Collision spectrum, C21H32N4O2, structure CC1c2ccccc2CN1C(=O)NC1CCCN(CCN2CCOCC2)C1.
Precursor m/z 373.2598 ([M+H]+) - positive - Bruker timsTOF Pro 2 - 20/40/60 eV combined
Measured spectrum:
373.261 | 970; 286.192 | 265; 243.149 | 60; 240.171 | 743; 153.103 | 786; 134.096 | 31; 117.070 | 345; 115.055 | 60
114.092 | 999; 110.097 | 118; 84.081 | 52; 70.065 | 54
Collision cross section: 192.2
